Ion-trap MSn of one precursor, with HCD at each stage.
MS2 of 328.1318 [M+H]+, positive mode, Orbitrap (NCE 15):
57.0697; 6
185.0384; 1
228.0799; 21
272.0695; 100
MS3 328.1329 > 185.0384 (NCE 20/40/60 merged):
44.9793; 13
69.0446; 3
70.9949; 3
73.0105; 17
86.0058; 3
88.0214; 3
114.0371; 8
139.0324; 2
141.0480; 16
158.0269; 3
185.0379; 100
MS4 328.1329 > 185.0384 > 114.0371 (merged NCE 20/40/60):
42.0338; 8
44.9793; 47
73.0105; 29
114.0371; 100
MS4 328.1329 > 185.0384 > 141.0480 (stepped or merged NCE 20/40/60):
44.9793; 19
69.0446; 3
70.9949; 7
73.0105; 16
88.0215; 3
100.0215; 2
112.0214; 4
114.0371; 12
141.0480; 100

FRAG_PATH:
C14H22N3O4S+ -(C7H13NO2)-> C7H9N2O2S+ -(CO2)-> C6H9N2S+
Chemical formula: C14H21N3O4S. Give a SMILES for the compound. N1(c2nc(C)c(C(=O)O)s2)CCN(C(=O)OC(C)(C)C)CC1.
